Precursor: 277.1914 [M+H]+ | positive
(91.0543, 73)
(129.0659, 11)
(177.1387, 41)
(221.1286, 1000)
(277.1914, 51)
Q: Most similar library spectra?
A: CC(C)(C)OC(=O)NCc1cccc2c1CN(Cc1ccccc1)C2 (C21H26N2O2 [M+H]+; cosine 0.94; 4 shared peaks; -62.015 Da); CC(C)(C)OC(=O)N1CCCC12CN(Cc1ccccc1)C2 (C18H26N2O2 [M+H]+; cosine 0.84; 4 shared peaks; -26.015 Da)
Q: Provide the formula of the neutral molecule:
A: C16H24N2O2
Q: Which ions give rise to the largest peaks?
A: 221.1286 C12H17N2O2+, 177.1387 C11H17N2+, 91.0543 C7H7+
Q: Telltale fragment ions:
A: 91.0543 = benzyl/tropylium
Q: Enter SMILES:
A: CC(C)(C)OC(=O)NC1CCN(Cc2ccccc2)C1
Q: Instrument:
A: Orbitrap ID-X
Q: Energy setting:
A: NCE 20
